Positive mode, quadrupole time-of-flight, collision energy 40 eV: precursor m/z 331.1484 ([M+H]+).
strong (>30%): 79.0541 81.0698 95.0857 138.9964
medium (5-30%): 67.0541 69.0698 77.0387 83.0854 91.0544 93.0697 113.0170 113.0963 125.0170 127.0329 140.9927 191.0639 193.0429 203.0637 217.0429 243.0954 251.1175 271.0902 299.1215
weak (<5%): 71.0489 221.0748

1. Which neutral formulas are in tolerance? C18H22N2O2S (+2.8 ppm), C13H20F2N6S (-8.2 ppm), C10H21ClF2N6O2 (+8.7 ppm); 59 CHNOPSFCl formulas within 10 ppm
2. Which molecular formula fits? C18H22N2O2S
3. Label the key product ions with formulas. 217.0429 C11H9N2OS+, 138.9964 C5H3N2OS+, 95.0857 C7H11+, 81.0698 C6H9+, 79.0541 C6H7+
4. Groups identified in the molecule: amide; methoxy; benzene ring; thiazole
5. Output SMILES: c1ccccc1Cc1csc(NC(=O)C(C)(C=C)CCOC)n1
